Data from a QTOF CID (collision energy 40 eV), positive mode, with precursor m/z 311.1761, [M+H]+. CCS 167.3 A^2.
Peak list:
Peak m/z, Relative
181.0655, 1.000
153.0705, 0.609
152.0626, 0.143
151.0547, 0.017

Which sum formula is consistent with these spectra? C19H22N2O2. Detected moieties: amide; alcohol; tertiary amine; benzene ring; pyrrolidine. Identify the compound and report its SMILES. CN(C)C1CN(C(=O)c2ccccc2-c2ccccc2)CC1O.
